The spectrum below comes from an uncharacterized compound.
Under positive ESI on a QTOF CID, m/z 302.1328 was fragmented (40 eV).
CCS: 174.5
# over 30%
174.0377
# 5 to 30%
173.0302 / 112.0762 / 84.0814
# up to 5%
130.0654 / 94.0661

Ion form [M+H]+; neutral M computed as 302.1328 - 1.0073 = 301.1255.
Formula: C16H19N3OS, +2.1 ppm, RDBE 9 (one of 34 candidates at 10 ppm).
MS2 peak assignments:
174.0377 C10H8NS+, loss of C6H12N2O
173.0302 C10H7NS+, loss of C6H13N2O
112.0762 C6H10NO+, loss of C10H10N2S
94.0661 C6H8N+, loss of C10H12N2OS
84.0814 C5H10N+, loss of C11H10N2OS; tetrahydropyridinium (piperidine type)
In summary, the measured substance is C1(C(=O)NC(c2ccccc2)c2nccs2)CCNCC1, of composition C16H19N3OS.
